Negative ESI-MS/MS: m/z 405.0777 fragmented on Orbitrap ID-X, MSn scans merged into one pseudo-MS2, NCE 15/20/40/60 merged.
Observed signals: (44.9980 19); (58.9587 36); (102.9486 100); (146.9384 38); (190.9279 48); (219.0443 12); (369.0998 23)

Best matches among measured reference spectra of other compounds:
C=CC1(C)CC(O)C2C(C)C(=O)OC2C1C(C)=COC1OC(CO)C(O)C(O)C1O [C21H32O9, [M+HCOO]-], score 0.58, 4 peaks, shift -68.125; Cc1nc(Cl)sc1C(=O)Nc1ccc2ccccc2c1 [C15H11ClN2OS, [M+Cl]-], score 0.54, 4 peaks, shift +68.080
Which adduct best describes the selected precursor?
[M+Cl]-
Elemental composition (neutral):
C20H19ClN2O3
Q: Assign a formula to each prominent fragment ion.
369.0998 C20H18ClN2O3-
Predicted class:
Benzene and substituted derivatives / Anilides
Output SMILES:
COc1ccc(NC(=O)c2ccc(NC3=C(C)C(=O)CC3)c(Cl)c2)cc1
